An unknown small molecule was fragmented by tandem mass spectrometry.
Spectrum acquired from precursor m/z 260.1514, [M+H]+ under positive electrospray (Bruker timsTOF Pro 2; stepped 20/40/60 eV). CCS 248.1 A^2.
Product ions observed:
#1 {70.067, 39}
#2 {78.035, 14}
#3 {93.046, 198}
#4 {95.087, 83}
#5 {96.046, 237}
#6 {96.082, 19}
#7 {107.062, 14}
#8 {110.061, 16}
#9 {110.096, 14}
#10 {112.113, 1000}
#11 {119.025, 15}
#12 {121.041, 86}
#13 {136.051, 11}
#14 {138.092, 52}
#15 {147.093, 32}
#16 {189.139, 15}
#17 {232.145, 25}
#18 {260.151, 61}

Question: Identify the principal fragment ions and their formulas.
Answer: 112.113 C7H14N+, 96.046 C5H6NO+, 95.087 C7H11+
Question: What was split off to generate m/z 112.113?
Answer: C6H4N4O
Question: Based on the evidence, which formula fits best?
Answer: C13H17N5O
Question: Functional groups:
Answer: amide, pyridine, piperidine
Question: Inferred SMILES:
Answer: CC1CCCC(C)N1C(=O)c1ccc2nnnn2c1
